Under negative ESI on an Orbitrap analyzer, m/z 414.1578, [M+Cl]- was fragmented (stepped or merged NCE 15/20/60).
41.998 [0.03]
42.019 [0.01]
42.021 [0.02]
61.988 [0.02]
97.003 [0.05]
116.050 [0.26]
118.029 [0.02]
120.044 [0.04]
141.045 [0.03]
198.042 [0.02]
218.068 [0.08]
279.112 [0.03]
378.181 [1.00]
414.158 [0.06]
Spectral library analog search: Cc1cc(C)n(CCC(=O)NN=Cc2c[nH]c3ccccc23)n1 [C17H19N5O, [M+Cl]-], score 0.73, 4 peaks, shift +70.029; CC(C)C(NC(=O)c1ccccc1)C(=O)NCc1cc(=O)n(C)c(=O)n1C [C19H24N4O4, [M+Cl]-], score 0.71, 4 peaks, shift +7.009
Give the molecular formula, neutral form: C22H25N3O3
Fragment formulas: 378.181 C22H24N3O3-, 120.044 C7H6NO-, 116.050 C8H6N-
What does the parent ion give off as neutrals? ClH (hydrogen chloride) to 378.181
Are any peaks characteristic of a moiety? 41.998 = cyanate
Top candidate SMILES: O=C(NCc1ccc(OC)cc1)C(NC(=O)c1cc2ccccc2[nH]1)C(C)C
Best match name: EiM08-08769
